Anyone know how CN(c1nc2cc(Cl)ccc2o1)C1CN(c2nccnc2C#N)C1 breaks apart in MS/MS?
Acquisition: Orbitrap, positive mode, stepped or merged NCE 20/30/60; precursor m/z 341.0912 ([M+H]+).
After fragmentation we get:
big peaks [>30%]: m/z 159.0664
mid-size peaks [5-30%]: m/z 105.0443, 132.0552, 150.0658, 341.0907
small peaks [<5%]: m/z 94.0396, 97.0392, 133.0506, 183.0320
